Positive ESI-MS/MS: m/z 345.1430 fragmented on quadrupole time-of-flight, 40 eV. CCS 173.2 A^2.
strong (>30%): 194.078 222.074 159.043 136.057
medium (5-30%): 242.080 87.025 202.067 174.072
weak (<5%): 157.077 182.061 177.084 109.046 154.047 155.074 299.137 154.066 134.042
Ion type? [M+H]+. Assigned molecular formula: C16H19F3N2O3. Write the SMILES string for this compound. CC(C)(O)C(=O)NC1CC(=O)N(Cc2ccccc2C(F)(F)F)C1.
